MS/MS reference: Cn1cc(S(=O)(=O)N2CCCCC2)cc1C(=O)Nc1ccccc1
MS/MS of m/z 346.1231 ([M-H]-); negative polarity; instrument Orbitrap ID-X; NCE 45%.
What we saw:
mass_to_charge = [63.962,64.970,81.021,94.029,141.996,143.004,144.012,148.043,227.085,271.075,346.123]
rel = [10,6,3,3,13,14,18,34,100,5,3]
assignment = ["O2S-","HO2S-","","","C5H4NO2S-","C5H5NO2S-","C5H6NO2S-","C5H10NO2S-","C10H15N2O2S-","","C17H20N3O3S-"]
